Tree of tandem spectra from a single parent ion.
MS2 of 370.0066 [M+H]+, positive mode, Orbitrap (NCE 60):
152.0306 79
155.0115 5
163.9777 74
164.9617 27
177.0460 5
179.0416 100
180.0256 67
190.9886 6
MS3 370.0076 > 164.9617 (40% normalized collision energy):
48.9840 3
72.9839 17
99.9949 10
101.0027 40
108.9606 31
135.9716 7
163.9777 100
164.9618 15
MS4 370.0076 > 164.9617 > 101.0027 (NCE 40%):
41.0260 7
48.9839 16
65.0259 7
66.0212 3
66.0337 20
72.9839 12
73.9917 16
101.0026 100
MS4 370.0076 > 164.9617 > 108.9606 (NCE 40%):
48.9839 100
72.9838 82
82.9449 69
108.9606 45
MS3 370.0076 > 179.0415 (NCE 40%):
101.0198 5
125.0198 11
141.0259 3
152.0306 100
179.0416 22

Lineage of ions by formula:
C14H8Cl2F2N5O+ -(C10H5F2N3)-> C4H3Cl2N2O+ -(CN2O)-> C3H3Cl2+
{"formula": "C14H7Cl2F2N5O", "smiles": "O=c1c(Cl)c(Cl)cnn1-c1cc(Nc2c(F)cccc2F)ncn1"}
